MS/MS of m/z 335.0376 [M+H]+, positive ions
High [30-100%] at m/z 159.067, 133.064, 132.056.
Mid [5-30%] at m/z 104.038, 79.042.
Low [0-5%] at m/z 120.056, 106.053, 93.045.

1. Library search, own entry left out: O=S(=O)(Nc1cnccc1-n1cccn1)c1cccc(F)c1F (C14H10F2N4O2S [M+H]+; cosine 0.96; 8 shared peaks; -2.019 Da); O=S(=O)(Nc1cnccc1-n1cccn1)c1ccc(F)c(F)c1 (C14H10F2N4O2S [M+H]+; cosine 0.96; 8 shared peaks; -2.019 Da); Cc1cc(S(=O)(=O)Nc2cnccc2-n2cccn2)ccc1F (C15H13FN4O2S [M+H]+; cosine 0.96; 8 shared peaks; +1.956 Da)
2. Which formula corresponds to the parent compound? C14H11ClN4O2S
3. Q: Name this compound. 2-chloro-N-[4-(1H-pyrazol-1-yl)pyridin-3-yl]benzene-1-sulfonamide
4. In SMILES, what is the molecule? c1cc(-n2cccn2)c(NS(=O)(=O)c2ccccc2Cl)cn1
5. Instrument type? Bruker timsTOF Pro 2
6. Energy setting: 60 eV
7. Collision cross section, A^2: 168.9
